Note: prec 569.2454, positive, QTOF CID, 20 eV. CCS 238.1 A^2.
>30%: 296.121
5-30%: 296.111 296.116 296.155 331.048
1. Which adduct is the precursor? [2M+Na]+
2. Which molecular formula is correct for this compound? C15H16FN3O
